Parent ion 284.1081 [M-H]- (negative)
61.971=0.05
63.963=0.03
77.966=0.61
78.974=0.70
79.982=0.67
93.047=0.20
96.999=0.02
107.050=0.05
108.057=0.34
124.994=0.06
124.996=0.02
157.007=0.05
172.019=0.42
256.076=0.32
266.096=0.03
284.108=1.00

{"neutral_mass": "285.1147", "formula": "C12H19N3O3S", "smiles": "CC1(O)CCCN(c2ncccc2S(N)(=O)=O)CC1", "instrument": "Bruker timsTOF Pro 2", "collision_energy": "40 eV", "ccs": "159.8"}
